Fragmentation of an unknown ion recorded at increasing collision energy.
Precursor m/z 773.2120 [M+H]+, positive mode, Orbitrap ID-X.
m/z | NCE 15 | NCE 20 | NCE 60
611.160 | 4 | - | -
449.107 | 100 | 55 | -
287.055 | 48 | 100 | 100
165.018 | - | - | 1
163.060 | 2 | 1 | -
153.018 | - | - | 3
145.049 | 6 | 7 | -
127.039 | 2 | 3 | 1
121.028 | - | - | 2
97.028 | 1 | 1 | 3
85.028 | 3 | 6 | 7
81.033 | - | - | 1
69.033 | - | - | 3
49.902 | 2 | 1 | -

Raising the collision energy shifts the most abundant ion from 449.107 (C21H21O11+) to 287.055 (C15H11O6+).
fragments	449.107 C21H21O11+, 287.055 C15H11O6+
formula	C33H40O21
smiles	O=c1c(OC2OC(CO)C(O)C(O)C2OC2OC(CO)C(O)C(O)C2O)c(-c2ccc(O)cc2)oc2cc(OC3OC(CO)C(O)C(O)C3O)cc(O)c12
name	Kaempferol 3-sophoroside-7-glucoside
